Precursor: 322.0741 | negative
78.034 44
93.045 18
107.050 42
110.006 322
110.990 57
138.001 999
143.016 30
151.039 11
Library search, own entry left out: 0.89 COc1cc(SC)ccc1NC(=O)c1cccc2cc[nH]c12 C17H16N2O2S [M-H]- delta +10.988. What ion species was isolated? [M-H]-. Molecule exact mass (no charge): 323.0827. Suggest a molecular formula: C15H17NO5S. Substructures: carboxylic acid; ester; amide; methoxy; thiophene. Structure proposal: COC(=O)c1cc(C)sc1NC(=O)C1CC=CCC1C(=O)O. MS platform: Orbitrap ID-X. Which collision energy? NCE 60%.
